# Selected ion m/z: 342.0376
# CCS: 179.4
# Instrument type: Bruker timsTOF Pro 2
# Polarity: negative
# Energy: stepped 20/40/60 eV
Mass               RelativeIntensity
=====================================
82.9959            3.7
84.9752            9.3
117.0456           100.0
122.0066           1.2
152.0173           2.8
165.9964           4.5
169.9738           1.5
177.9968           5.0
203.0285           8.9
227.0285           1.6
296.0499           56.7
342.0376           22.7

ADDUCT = [M-H]-
FORMULA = C16H13N3O2S2
SMILES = N#Cc1ccc(NC(=O)C2CSCN2C(=O)c2ccsc2)cc1
NAME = N-(4-cyanophenyl)-3-(thiophene-3-carbonyl)-1,3-thiazolidine-4-carboxamide
